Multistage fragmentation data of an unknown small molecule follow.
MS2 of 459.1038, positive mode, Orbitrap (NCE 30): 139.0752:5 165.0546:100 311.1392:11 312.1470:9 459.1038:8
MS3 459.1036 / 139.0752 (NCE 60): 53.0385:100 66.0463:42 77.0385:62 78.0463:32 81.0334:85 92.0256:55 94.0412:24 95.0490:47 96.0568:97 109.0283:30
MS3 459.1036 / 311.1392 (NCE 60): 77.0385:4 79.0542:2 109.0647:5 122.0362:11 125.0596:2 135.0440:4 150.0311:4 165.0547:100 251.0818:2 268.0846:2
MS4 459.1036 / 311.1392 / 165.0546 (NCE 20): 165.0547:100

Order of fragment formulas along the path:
C22H23N2O5S2+, minus C14H12N2O3S2 gives C8H11O2+
C22H23N2O5S2+, minus C4H4O2S2 gives C18H19N2O3+, minus C9H10N2 gives C9H9O3+
{"adduct": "[M+H]+", "formula": "C22H22N2O5S2", "smiles": "COc1ccc(C(=O)Nc2ccc3c(c2)N(S(=O)(=O)c2cccs2)CCC3)c(OC)c1"}
